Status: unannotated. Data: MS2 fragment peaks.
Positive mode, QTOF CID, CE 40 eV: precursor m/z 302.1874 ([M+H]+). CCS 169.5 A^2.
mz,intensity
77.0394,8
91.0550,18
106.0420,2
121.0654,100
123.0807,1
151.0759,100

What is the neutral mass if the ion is [M+H]+? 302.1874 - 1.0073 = 301.1801 Da.
Of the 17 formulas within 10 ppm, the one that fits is C17H23N3O2 (+3.6 ppm, RDBE 8).
Formulas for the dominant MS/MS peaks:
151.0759 C9H11O2+, loss of C8H13N3
121.0654 C8H9O+, loss of C9H15N3O; methoxybenzyl
91.0550 C7H7+, loss of C10H17N3O2; benzyl/tropylium
77.0394 C6H5+, loss of C11H19N3O2; phenyl
These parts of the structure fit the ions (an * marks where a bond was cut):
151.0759 *Cc1ccc(OC)cc1OC
Solution: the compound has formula C17H23N3O2 and SMILES COc1ccc(CN2CCCC2c2cnn(C)c2)c(OC)c1.
